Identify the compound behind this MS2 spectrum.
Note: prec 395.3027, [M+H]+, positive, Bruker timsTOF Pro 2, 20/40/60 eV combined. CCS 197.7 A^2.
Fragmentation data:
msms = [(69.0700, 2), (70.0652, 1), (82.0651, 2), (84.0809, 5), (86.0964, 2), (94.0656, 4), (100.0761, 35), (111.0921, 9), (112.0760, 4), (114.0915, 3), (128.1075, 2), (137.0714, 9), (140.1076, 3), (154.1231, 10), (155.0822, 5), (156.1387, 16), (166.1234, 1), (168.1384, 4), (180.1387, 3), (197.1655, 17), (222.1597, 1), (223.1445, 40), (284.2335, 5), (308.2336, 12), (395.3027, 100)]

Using [M+H]+, the arithmetic 395.3027 - 1.0073 gives 394.2954 Da for M.
The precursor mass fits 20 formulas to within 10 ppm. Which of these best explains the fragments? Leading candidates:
C21H38N4O3 +2.6 ppm, 99%
C15H39N8O2P +5.2 ppm, 68%
C14H35FN10O2 +6.5 ppm, 68%
C17H34N10O +9.4 ppm, 77%
m/z 155.0822 is explained by C21H38N4O3 as C7H11N2O2+; no subformula of C17H34N10O matches it.
best_formula=C21H38N4O3 ppm_error=+2.6 rdbe=5
Fragment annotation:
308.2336 C17H30N3O2+, loss of morpholine (C4H9NO)
223.1445 C12H19N2O2+, loss of C9H20N2O
197.1655 C11H21N2O+, loss of C10H18N2O2
156.1387 C9H18NO+, loss of C12H21N3O2
155.0822 C7H11N2O2+, loss of C14H28N2O
154.1231 C9H16NO+, loss of C12H23N3O2
137.0714 C7H9N2O+, loss of C14H30N2O2
111.0921 C6H11N2+, loss of C15H28N2O3
100.0761 C5H10NO+, loss of C16H29N3O2; methylene-morpholinium
Cleavage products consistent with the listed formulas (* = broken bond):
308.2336 *CC(NC(=O)C1CCCN(C(=O)NC2CCCC2)C1)C(C)C
223.1445 *C(=O)C1CCCN(C(=O)NC2CCCC2)C1
197.1655 *C1CCCN(C(=O)NC2CCCC2)C1
156.1387 *C(CN1CCOCC1)C(C)C
Annotation: CC(C)C(CN1CCOCC1)NC(=O)C1CCCN(C(=O)NC2CCCC2)C1, C21H38N4O3
